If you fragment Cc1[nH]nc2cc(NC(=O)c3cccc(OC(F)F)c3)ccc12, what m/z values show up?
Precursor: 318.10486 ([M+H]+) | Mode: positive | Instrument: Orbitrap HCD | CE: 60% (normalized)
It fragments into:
strong (>30%): 113.03950 123.03504 161.04057 171.02487
medium (5-30%): 80.04930 81.03332 108.04420 115.03519 134.04730 149.07071 154.06482 164.04916 171.03684 178.06497 181.07576 182.05988 205.07564 209.07050 224.08153 233.07057
